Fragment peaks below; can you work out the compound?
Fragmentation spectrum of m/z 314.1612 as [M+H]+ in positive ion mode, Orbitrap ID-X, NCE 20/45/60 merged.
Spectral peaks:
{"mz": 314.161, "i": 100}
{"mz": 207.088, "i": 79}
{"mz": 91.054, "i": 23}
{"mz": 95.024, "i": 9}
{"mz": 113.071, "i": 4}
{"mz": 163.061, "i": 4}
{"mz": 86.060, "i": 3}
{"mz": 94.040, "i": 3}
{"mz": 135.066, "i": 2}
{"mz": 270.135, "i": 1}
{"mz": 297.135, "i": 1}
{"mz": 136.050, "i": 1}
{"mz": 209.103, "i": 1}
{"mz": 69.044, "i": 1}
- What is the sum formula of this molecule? C16H19N5O2
- Which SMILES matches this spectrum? Nc1nc(N2CCOCC2)ncc1C(=O)NCc1ccccc1
- Identity: 4-AMINO-N-BENZYL-2-(MORPHOLIN-4-YL)PYRIMIDINE-5-CARBOXAMIDE
